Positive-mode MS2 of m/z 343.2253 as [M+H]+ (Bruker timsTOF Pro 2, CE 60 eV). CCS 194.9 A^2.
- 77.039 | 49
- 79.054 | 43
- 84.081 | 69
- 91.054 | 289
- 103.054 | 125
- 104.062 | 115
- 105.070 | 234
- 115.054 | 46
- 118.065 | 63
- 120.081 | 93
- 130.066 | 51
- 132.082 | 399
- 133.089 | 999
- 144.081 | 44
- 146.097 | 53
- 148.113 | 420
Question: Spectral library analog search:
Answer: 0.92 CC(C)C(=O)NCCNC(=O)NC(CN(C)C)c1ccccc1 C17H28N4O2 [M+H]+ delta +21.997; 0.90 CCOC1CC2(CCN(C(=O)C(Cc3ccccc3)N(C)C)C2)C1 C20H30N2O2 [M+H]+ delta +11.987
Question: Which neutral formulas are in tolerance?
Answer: C12H28F2N6O3 (-3.1 ppm), C18H26N6O (+3.5 ppm), C20H32F2S (-3.7 ppm); 25 CHNOPSFCl formulas within 10 ppm
Question: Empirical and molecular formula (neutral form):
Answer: C18H26N6O
Question: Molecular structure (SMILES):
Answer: N(C)(C)CC(NC(=O)c1cn(C2CCNCC2)nn1)c1ccccc1
